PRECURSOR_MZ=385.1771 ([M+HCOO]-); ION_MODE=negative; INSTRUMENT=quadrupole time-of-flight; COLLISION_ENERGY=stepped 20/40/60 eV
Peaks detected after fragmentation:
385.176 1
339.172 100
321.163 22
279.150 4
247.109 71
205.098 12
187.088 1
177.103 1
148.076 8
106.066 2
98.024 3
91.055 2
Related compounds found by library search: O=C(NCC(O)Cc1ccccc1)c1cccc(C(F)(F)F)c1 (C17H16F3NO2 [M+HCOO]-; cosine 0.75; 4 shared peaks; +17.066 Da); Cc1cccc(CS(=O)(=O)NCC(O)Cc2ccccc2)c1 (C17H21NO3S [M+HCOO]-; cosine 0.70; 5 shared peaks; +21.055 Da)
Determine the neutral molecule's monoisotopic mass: 340.1787
Which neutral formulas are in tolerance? C20H24N2O3 (+0.6 ppm), C18H26F2N2S (+1.2 ppm), C15H27F3N2OS (-2.1 ppm), C16H28F3O2P (+2.9 ppm); 42 CHNOPSFCl formulas within 10 ppm
Top-ranked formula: C20H24N2O3
Which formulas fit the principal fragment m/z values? 339.172 C20H23N2O3-, 321.163 C20H21N2O2-, 247.109 C13H15N2O3-, 205.098 C11H13N2O2-, 148.076 C9H10NO-
Molecular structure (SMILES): CC(=O)Nc1ccc(C)c(C(=O)NC(C)C(O)Cc2ccccc2)c1
